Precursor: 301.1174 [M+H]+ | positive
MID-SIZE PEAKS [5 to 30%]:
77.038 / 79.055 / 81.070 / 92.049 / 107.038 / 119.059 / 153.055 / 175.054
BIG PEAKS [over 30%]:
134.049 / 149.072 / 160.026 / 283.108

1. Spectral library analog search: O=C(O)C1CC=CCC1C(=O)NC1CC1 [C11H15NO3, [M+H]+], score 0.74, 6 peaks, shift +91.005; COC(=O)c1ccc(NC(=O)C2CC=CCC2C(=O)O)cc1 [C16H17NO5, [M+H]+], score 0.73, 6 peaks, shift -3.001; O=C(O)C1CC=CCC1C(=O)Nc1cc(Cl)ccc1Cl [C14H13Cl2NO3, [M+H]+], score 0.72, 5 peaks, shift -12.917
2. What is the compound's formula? C16H16N2O4
3. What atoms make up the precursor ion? C16H17N2O4+
4. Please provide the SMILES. COc1ccc(C#N)cc1NC(=O)C1CC=CCC1C(=O)O
5. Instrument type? Bruker timsTOF Pro 2
6. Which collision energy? 20/40/60 eV combined
7. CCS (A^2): 170.3
